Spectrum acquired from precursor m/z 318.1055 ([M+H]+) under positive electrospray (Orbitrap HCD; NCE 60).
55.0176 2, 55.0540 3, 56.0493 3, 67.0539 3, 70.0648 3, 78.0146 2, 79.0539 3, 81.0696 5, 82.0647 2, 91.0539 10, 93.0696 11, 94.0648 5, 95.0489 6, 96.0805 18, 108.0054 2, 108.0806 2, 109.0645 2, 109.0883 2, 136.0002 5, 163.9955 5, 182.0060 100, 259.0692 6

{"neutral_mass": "317.0987", "formula": "C13H14F3N3O3", "fragments": "259.0692 C11H10F3N2O2+, 96.0805 C6H10N+, 95.0489 C6H7O+, 93.0696 C7H9+, 91.0539 C7H7+", "smiles": "c1(C(F)(F)F)nc(C(=O)N2CCC3NC(=O)CCC3C2)co1"}
